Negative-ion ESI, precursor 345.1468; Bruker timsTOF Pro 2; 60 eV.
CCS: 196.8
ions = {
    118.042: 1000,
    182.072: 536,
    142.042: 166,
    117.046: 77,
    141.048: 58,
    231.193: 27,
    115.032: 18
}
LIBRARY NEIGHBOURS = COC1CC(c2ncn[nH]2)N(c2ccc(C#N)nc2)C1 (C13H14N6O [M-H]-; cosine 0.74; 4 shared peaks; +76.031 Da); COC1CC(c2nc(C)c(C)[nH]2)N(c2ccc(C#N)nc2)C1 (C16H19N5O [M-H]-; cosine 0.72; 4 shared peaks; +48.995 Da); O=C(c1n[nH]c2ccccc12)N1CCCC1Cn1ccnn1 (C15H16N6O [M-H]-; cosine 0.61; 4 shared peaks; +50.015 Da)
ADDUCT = [M-H]-
CANDIDATE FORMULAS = C19H18N6O (-0.4 ppm), C21H21F3O (-1.1 ppm), C14H18F4N6 (+3.4 ppm), C18H22N2O5 (+3.5 ppm); 63 CHNOPSFCl formulas within 10 ppm
FORMULA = C19H18N6O
GROUPS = methoxy, nitrile, pyridine, pyrrolidine, imidazole
SMILES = C1(OC)CC(c2nc(-c3cccnc3)c[nH]2)N(c2ncccc2C#N)C1
